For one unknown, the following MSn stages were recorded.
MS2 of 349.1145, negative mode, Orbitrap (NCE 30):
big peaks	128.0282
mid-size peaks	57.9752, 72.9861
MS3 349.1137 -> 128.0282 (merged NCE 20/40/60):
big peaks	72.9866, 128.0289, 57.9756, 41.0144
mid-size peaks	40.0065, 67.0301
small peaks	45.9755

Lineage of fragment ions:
C16H18FN4O2S- -(C12H12FNO2)-> C4H6N3S-
ADDUCT	[M-H]-
FORMULA	C16H19FN4O2S
SMILES	CCc1nnc(NC(=O)NC2(c3ccc(F)cc3)CCOCC2)s1
